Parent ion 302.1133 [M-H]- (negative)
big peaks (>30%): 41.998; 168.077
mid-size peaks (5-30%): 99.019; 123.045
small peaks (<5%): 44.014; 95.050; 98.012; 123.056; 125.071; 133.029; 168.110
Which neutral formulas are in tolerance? C10H17F4N3O3 (-0.1 ppm), C9H22ClN3O6 (+2.8 ppm), C13H19F2N3OS (-3.7 ppm), C13H16F3N3O2 (+3.7 ppm), C15H17N3O4 (-4.4 ppm); 15 CHNOPSFCl formulas within 5 ppm
Molecular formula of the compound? C15H17N3O4
Peak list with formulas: 168.077 C7H10N3O2-; 123.045 C7H7O2-; 99.019 C3H3N2O2-; 41.998 CNO-
Present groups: amide; imide; phenol; urea; benzene ring; piperidine
Structure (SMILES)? O=C1NC(=O)C2(CCCN(C(=O)Cc3ccc(O)cc3)C2)N1
Which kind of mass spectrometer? Orbitrap ID-X
Energy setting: NCE 60%
